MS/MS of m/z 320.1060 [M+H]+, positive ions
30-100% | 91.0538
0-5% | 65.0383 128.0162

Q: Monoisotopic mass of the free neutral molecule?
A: 319.0991
Q: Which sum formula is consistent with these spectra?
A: C15H17N3O3S
Q: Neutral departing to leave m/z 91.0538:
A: C8H11N3O3S
Q: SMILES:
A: O=C(CN1C(=O)NC2(CCSC2)C1=O)NCc1ccccc1
Q: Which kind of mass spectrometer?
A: Orbitrap ID-X
Q: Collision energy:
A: NCE 60
